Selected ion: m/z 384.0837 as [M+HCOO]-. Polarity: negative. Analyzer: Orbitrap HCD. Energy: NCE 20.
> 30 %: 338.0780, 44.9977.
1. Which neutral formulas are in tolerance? C15H15F2N3O2S (+0.6 ppm), C23H11F2N (-1.4 ppm), C18H9N7O (-4.0 ppm); 42 CHNOPSFCl formulas within 5 ppm
2. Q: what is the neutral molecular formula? C15H15F2N3O2S
3. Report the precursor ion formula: C16H16F2N3O4S-
4. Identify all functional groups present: amide; alcohol; thioether; benzene ring; pyrazole
5. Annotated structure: O=C(Nc1ccc(SC(F)F)cc1)c1cc2n(n1)CCCC2O
